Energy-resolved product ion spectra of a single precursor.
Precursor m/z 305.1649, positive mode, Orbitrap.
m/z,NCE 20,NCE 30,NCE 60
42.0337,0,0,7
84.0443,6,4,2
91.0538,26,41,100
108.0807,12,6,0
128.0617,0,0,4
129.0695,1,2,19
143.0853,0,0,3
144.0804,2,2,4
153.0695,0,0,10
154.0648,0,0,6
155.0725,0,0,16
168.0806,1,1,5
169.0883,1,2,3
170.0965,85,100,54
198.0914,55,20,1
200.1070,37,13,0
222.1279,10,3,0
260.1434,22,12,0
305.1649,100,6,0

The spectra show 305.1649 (C20H21N2O+) as the strongest signal at low energy, with 91.0538 (C7H7+) taking its place at high energy.
Adduct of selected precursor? [M+H]+. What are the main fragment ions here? 260.1434 C19H18N+; 200.1070 C13H14NO+; 198.0914 C13H12NO+; 170.0965 C12H12N+; 155.0725 C11H9N+; 153.0695 C12H9+; 129.0695 C10H9+; 108.0807 C7H10N+. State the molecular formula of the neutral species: C20H20N2O. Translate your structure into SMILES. Cc1[nH]c2ccccc2c1C1CCC(=O)N1Cc1ccccc1.
